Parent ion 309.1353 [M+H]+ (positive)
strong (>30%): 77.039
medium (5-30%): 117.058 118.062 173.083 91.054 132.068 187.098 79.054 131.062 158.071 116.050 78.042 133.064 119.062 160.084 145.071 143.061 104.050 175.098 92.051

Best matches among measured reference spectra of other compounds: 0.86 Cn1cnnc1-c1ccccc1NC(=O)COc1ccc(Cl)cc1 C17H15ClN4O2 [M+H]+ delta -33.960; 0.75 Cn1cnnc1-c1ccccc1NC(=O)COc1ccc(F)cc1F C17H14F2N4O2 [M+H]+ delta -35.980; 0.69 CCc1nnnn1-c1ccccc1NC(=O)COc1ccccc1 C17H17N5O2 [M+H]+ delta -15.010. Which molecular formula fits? C17H16N4O2. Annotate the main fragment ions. 173.083 C9H9N4+, 117.058 C8H7N+, 77.039 C6H5+. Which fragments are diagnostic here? 77.039 = phenyl. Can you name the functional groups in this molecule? amide, benzene ring. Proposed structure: c1ccccc1OCC(=O)Nc1ccccc1-c1nncn1C. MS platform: Bruker timsTOF Pro 2. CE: 60 eV. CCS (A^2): 169.5.
